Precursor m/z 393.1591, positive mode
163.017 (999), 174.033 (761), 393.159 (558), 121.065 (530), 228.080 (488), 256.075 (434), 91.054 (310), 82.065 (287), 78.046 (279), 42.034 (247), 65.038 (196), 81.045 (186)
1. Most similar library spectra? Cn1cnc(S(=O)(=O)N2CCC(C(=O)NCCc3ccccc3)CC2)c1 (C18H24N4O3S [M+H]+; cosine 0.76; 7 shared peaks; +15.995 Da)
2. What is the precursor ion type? [M+H]+
3. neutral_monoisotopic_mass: 392.1518
4. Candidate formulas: C18H24N4O4S (0.0 ppm), C18H22ClFN6O (-2.4 ppm), C20H25ClF4O (-3.0 ppm); 70 CHNOPSFCl formulas within 5 ppm
5. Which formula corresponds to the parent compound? C18H24N4O4S
6. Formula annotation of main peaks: 256.075 C10H14N3O3S+, 228.080 C9H14N3O2S+, 174.033 C5H8N3O2S+, 121.065 C8H9O+, 91.054 C7H7+
7. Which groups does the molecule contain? amide, methoxy, sulfonamide, benzene ring, piperidine, imidazole
8. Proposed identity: N-[(3-METHOXYPHENYL)METHYL]-1-[(1-METHYL-1H-IMIDAZOL-4-YL)SULFONYL]PIPERIDINE-4-CARBOXAMIDE
9. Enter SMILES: C1(C(=O)NCc2cccc(OC)c2)CCN(S(=O)(=O)c2cn(C)cn2)CC1
10. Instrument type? Orbitrap ID-X, MSn scans merged into one pseudo-MS2
11. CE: stepped or merged NCE 20/30/40/60
